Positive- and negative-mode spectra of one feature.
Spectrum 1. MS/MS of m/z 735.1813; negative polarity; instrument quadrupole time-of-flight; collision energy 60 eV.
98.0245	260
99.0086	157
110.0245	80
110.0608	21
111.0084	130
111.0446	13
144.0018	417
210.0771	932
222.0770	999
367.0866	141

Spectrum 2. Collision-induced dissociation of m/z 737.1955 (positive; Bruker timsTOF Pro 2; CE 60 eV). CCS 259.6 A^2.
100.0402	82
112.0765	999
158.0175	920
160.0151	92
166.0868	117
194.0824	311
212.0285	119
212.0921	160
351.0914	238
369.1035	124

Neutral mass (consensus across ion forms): 368.0943 from 735.1813 as [2M-H]-, 368.0941 from 737.1955 as [2M+H]+
Predicted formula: C17H18ClFN2O4
Product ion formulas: from the [2M-H]- precursor, 367.0866 C17H17ClFN2O4-; 222.0770 C11H12NO4-; 210.0771 C10H12NO4-; 110.0245 C5H4NO2-; 98.0245 C4H4NO2-
SMILES: C1C(C(=O)NC2CC(CC(=O)O)C2)CC(=O)N1c1ccc(Cl)c(F)c1
